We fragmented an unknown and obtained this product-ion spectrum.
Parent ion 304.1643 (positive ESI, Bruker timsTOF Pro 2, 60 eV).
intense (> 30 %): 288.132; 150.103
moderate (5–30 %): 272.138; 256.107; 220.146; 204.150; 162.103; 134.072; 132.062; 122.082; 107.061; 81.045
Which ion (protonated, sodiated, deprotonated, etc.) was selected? [M+H]+. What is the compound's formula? C14H20F3N3O. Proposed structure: C1CN(c2ccnc(C(C)C)n2)CCC1(OC)C(F)(F)F. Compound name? 4-[4-methoxy-4-(trifluoromethyl)piperidin-1-yl]-2-(propan-2-yl)pyrimidine.
